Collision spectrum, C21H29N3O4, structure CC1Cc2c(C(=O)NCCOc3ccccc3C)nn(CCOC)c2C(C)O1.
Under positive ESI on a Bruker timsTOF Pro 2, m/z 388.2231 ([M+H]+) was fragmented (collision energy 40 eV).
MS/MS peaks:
135.056:9 "C7H7N2O+", 179.083:8 "C9H11N2O2+", 193.098:23 "C10H13N2O2+", 236.140:8 "C12H18N3O2+", 237.124:100 "C12H17N2O3+", 280.166:8 "C14H22N3O3+"
